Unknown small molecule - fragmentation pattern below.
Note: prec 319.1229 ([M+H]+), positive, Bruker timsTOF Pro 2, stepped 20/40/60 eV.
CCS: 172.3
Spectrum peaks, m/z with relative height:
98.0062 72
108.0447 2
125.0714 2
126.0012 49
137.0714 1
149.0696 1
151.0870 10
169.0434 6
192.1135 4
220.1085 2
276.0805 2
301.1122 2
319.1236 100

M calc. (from [M+H]+): 319.1229 - 1.0073 = 318.1156 Da
Taking C15H18N4O2S from the 58 candidates at 10 ppm (+1.8 ppm error, RDBE 9).
Fragment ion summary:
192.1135 C10H14N3O+, loss of C5H5NOS
169.0434 C7H9N2OS+, loss of C8H10N2O
151.0870 C8H11N2O+, loss of C7H8N2OS
126.0012 C5H4NOS+, loss of C10H15N3O
98.0062 C4H4NS+, loss of C11H15N3O2
Identification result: 1-(4-methoxypyridin-2-yl)-4-(2-methyl-1,3-thiazole-5-carbonyl)piperazine (C15H18N4O2S) with SMILES COc1ccnc(N2CCN(C(=O)c3cnc(C)s3)CC2)c1.
